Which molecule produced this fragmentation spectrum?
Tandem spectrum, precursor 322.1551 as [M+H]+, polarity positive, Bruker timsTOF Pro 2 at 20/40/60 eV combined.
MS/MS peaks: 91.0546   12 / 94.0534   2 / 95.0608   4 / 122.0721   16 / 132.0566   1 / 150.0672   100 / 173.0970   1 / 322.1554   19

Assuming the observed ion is [M+H]+, M is 322.1551 - 1.0073 = 321.1478 Da.
Taking C19H19N3O2 from the 34 candidates at 10 ppm (+0.3 ppm error, RDBE 12).
Explained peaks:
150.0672 C7H8N3O+, loss of C12H12O
122.0721 C6H8N3+, loss of C13H12O2
95.0608 C5H7N2+, loss of C14H13NO2
91.0546 C7H7+, loss of C12H13N3O2; benzyl/tropylium
The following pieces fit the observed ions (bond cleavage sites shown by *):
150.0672 *N1CC(=O)Nc2cnccc21
95.0608 *Nc1cnccc1*
91.0546 *C(*)c1ccccc1
The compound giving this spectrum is 1-[2-(3-phenylcyclobutyl)acetyl]-1H,2H,3H,4H-pyrido[3,4-b]pyrazin-3-one, C19H19N3O2, SMILES O=C1CN(C(=O)CC2CC(c3ccccc3)C2)c2ccncc2N1.
